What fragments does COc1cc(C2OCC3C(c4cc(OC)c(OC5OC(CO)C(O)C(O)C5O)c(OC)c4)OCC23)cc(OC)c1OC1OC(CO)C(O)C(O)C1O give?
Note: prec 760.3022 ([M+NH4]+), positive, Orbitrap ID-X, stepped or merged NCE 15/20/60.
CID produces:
1) [145.065,17]
2) [167.070,10]
3) [173.060,17]
4) [190.062,15]
5) [205.086,31]
6) [235.097,18]
7) [265.107,100]
8) [401.160,22]
